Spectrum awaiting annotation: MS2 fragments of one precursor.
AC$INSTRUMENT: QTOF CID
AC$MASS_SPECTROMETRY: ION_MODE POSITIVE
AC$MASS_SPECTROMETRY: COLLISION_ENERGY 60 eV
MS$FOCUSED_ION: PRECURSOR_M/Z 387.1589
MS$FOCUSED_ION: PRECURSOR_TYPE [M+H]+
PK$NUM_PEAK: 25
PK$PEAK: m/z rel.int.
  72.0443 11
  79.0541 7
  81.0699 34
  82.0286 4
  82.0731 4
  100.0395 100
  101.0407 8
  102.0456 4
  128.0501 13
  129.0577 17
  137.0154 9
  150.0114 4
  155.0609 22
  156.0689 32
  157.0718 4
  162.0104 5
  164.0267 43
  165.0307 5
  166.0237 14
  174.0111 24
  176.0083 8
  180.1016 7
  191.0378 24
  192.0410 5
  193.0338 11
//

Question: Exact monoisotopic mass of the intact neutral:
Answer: 386.1510
Question: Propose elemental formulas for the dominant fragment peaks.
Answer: 191.0378 C10H8ClN2+; 174.0111 C10H5ClN+; 156.0689 C10H8N2+; 100.0395 C4H6NO2+; 81.0699 C6H9+
Question: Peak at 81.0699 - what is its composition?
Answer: C6H9+
Question: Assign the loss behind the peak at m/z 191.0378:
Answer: C10H16N2O2
Question: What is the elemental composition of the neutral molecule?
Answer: C20H23ClN4O2
Question: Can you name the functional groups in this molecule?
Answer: imide, secondary amine, benzene ring, pyrazole, aryl chloride
Question: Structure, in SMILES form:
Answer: O=C1CCC(=O)N1C1CCC(NCc2c[nH]nc2-c2cccc(Cl)c2)CC1
